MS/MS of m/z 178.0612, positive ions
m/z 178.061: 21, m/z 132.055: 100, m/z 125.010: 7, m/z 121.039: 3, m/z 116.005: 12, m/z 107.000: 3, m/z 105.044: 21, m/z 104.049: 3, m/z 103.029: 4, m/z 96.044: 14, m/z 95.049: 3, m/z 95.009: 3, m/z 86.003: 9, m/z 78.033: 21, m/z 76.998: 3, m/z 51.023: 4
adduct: [M+H]+
neutral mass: 177.0538
formula: C8H7N3O2
precursor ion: C8H8N3O2+
fragments: 132.055 C7H6N3+; 103.029 C6H3N2+
smiles: c12cccnc1n(CC(=O)O)nc2
instrument: Orbitrap ID-X
collision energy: stepped or merged NCE 20/30/60
